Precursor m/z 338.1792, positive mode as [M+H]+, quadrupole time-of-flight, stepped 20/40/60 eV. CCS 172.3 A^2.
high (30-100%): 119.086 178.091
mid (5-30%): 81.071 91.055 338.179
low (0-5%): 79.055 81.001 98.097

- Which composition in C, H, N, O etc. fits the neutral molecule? C18H27NO3S
- What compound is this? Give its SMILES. CC(C)(CC(=O)NC1CCCCC1S(C)(=O)=O)c1ccccc1
